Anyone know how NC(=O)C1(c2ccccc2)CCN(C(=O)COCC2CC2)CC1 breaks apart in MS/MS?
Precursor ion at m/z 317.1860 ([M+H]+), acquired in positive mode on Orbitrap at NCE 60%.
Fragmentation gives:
55.054	100	C4H7+
143.085	58	C11H11+
128.062	33	C10H8+
88.039	26	C3H6NO2+
160.112	12	C11H14N+
218.118	10	C13H16NO2+
56.049	10	C3H6N+
131.085	9	C10H11+
158.096	7	C11H12N+
115.054	7	C9H7+
53.038	6	C4H5+
91.054	4	C7H7+
117.070	3	C9H9+
42.034	3	C2H4N+
145.065	3	C10H9O+
141.070	3	C11H9+
